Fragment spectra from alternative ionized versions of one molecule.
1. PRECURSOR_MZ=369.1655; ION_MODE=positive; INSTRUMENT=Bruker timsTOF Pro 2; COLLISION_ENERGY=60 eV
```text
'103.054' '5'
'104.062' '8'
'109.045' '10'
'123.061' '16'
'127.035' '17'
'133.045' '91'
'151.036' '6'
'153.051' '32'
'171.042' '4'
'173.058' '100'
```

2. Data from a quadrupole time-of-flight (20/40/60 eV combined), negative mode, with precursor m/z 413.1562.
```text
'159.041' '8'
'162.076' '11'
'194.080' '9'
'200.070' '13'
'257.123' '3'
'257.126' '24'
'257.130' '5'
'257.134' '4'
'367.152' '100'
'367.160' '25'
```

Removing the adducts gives 368.1582 from 369.1655 as [M+H]+, 368.1580 from 413.1562 as [M+HCOO]-.
FORMULA: C16H19F3N6O
FRAGMENTS: from the [M+H]+ precursor, 153.051 C9H7F2+, 133.045 C9H6F+, 127.035 C7H5F2+, 123.061 C8H8F+, 103.054 C8H7+
SMILES: Cc1cc(C(F)(F)F)ccc1CN1CCN(C(=O)Cn2cnnn2)CC1
